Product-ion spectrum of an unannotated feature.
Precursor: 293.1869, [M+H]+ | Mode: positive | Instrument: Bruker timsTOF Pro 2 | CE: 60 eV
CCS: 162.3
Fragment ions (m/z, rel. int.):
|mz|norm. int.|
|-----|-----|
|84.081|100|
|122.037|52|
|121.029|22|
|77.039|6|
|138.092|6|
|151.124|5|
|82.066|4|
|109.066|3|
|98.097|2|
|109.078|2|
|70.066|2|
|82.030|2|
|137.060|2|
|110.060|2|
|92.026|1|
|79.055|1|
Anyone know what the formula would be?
C16H24N2O3
Best-matching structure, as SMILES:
CNC1CCCN(C(=O)CCOc2ccccc2OC)C1
Known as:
3-(2-methoxyphenoxy)-1-[3-(methylamino)piperidin-1-yl]propan-1-one
